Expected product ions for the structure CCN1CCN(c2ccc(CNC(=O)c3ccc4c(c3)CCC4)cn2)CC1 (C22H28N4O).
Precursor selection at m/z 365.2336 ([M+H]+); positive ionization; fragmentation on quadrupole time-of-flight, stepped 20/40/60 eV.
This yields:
[294.160:100] (C18H20N3O+), [365.234:85] (C22H29N4O+), [204.150:62] (C12H18N3+), [145.065:54] (C10H9O+), [133.076:24] (C8H9N2+),
[117.070:21] (C9H9+), [115.055:10] (C9H7+), [320.175:9] (C20H22N3O+), [106.065:9] (C7H8N+), [148.089:6],
[192.150:6] (C11H18N3+), [151.087:5], [121.076:4] (C7H9N2+), [98.097:4] (C6H12N+), [322.191:4] (C20H24N3O+),
[91.054:3] (C7H7+)
